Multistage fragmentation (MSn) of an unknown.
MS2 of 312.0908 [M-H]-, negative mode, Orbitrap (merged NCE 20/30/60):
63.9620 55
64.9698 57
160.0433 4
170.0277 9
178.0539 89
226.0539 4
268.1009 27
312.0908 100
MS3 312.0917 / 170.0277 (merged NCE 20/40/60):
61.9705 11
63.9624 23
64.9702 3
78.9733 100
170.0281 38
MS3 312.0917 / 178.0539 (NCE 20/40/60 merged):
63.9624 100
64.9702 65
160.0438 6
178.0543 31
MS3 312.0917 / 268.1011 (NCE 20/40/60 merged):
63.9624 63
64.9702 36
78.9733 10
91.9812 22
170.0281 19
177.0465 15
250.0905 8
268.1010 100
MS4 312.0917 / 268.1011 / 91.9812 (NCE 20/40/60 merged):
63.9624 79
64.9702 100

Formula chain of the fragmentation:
C14H18NO5S-, minus C7H10O3 gives C7H8NO2S-
C14H18NO5S-, minus C8H6O2 gives C6H12NO3S-
C14H18NO5S-, minus CO2 gives C13H18NO3S-, minus C12H16O gives CH2NO2S-
Formula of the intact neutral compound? C14H19NO5S. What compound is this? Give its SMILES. O=C(O)c1ccc(CS(=O)(=O)NCCC2CCCO2)cc1.
